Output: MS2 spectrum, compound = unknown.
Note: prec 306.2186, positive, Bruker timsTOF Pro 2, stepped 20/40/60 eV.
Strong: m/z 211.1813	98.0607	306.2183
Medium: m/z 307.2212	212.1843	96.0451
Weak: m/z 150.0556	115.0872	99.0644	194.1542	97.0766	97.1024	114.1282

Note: [M+H]+ assumed; M = 306.2186 - 1.0073 = 305.2113 Da.
Candidates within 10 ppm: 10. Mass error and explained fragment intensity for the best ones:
C14H28FN3O3 -0.5 ppm, 83%
C17H27N3O2 +3.3 ppm, 90%
C14H31N3O2S -7.8 ppm, 83%
C10H24FN9O +8.3 ppm, 43%
Fragment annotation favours C17H27N3O2, with a +3.3 ppm error and RDBE of 6.
Product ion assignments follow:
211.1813 C12H23N2O+, loss of C5H5NO
150.0556 C8H8NO2+, loss of C9H20N2
115.0872 C5H11N2O+, loss of C12H17NO
98.0607 C5H8NO+, loss of C12H20N2O
96.0451 C5H6NO+, loss of C12H22N2O
Structural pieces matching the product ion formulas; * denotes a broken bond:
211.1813 *CCC(=O)NCCNC1CCCCCC1
150.0556 *C(=O)CCn1ccccc1=O
115.0872 *CCC(=O)NCCN*
98.0607 *CCNC(=O)CC*
Note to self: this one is O=C(CCn1ccccc1=O)NCCNC1CCCCCC1, C17H27N3O2.
